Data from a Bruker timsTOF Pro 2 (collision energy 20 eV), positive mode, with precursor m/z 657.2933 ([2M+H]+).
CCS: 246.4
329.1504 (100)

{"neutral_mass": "328.1423", "formula": "C18H20N2O4"}
